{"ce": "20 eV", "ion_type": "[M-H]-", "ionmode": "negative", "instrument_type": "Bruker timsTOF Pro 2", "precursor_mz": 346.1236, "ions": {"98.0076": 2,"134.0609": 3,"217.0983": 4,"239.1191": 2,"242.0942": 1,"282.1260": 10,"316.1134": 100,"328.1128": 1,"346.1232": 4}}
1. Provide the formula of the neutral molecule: C17H21N3O3S
2. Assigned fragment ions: 316.1134 C16H18N3O2S-; 217.0983 C12H13N2O2-
3. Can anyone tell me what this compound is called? 3-hydroxy-N-[1-(4-methyl-1,3-thiazol-2-yl)propyl]-2-(phenylformamido)propanamide
4. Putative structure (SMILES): C(CO)(NC(=O)c1ccccc1)C(=O)NC(CC)c1nc(C)cs1
